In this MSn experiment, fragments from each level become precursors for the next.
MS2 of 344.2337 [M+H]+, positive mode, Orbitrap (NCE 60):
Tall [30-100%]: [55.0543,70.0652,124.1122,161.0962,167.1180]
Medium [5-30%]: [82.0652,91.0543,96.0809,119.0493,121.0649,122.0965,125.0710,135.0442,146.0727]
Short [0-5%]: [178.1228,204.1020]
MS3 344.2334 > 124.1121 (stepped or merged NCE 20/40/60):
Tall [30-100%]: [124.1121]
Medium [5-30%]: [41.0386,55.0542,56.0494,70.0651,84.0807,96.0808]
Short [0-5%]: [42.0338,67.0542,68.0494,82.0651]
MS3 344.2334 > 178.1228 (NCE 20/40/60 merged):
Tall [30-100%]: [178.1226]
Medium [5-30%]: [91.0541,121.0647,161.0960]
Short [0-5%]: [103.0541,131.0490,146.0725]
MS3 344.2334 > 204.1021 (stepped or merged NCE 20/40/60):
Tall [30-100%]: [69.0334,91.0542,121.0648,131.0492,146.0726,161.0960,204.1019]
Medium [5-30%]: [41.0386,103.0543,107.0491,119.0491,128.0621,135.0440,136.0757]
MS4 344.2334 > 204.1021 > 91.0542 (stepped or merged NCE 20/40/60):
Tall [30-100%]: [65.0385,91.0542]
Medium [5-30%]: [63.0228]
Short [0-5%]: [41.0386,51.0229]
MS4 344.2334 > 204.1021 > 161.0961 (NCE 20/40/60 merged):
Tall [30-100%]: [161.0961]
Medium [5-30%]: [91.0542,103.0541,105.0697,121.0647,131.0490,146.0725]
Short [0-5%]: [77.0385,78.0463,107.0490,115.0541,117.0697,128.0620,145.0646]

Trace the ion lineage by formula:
C20H30N3O2+ -(C12H16N2O2)-> C8H14N+
C20H30N3O2+ -(C9H14N2O)-> C11H16NO+
C20H30N3O2+ -(C8H16N2)-> C12H14NO2+ -(C5H7NO2)-> C7H7+
C20H30N3O2+ -(C8H16N2)-> C12H14NO2+ -(CHNO)-> C11H13O+
1. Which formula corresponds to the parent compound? C20H29N3O2
2. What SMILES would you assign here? COc1ccc(C2CCN(C(=O)NC3CCN(C4CC4)CC3)C2)cc1
